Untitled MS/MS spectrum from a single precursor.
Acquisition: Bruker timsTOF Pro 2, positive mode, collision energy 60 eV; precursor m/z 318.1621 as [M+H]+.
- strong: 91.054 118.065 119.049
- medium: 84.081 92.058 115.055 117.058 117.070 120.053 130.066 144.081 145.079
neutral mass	317.1540
formula	C17H20FN3O2
rdbe	9
smiles	c1(C)ccc(-c2nnc(CCC(=O)N3CCC(C)(F)C3)o2)cc1
